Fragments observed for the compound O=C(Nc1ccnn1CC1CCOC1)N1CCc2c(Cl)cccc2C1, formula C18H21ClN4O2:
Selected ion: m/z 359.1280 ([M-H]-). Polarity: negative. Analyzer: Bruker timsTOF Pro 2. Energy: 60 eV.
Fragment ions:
Peak, m/z, I(rel), label
1, 81.033, 30, 
2, 82.041, 100, C3H4N3-
3, 94.040, 4, C4H4N3-
4, 107.013, 5, 
5, 130.062, 3, 
6, 132.056, 7, C7H6N3-
7, 136.088, 14, C7H10N3-
8, 164.027, 3, C9H7ClN-
CCS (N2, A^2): 187.6
